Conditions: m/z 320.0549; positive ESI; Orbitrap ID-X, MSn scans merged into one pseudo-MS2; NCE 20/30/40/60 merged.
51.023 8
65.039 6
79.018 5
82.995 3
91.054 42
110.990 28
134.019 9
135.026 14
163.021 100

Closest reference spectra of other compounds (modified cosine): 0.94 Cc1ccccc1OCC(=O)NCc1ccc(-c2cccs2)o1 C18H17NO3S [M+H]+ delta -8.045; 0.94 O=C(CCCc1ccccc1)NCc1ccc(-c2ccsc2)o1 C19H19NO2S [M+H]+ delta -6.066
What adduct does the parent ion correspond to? [M+H]+
What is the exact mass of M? 319.0479
Candidate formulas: C16H11F2NO2S (-0.7 ppm), C10H19ClFNO3S2 (-0.8 ppm), C9H11F2N7S2 (-2.9 ppm); 38 CHNOPSFCl formulas within 5 ppm
What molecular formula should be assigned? C16H11F2NO2S
Elemental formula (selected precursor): C16H12F2NO2S+
SMILES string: O=C(NCc1ccc(-c2ccsc2)o1)c1c(F)cccc1F
